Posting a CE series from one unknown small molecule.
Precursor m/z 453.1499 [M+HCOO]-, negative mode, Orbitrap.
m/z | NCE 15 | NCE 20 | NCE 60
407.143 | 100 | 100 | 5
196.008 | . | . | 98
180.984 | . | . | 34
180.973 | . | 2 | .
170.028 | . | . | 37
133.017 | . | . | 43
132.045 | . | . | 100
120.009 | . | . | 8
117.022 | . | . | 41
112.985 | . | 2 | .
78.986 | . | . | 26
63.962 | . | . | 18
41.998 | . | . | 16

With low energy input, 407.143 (C23H23N2O3S-) is the prominent product ion; with high energy input, 132.045 (C8H6NO-) is.
1. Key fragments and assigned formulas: 407.143 C23H23N2O3S-, 196.008 C8H6NO3S-, 180.984 C7H3NO3S-, 170.028 C7H8NO2S-, 132.045 C8H6NO-, 117.022 C7H3NO-, 78.986 CH3O2S-, 63.962 O2S-
2. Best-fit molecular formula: C23H24N2O3S
3. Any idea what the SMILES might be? CS(=O)(=O)c1cccc(NC(=O)N2CCC(c3cccc4ccccc34)CC2)c1
